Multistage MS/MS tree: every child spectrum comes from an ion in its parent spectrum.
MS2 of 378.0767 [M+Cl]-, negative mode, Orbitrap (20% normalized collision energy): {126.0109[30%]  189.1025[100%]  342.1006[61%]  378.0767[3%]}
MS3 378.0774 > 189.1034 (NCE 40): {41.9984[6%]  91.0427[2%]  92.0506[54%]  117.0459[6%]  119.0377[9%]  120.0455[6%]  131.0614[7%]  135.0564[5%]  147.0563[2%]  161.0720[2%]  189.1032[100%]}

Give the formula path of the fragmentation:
C18H18Cl2N3O2- -(C7H5Cl2NO)-> C11H13N2O-
Best-fit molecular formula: C18H18ClN3O2. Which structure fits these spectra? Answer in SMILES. O=C(Nc1ccc(C(=O)N2CCCC2)cc1)Nc1cccc(Cl)c1.
